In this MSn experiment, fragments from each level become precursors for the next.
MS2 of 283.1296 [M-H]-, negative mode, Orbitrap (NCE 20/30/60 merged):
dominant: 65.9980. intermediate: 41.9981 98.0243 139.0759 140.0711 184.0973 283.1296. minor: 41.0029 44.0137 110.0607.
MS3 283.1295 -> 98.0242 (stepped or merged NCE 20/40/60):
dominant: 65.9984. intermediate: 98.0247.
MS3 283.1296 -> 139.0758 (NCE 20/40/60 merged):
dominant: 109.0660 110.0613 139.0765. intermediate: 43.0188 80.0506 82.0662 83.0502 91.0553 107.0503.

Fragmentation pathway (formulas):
C13H19N2O5- -(C9H15NO3)-> C4H4NO2-
C13H19N2O5- -(C5H8N2O3)-> C8H11O2-
Formula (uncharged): C13H20N2O5. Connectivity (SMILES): COc1cc(C(=O)NC(CCO)C2CCOCC2)on1. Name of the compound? N-[3-hydroxy-1-(oxan-4-yl)propyl]-3-methoxy-1,2-oxazole-5-carboxamide.
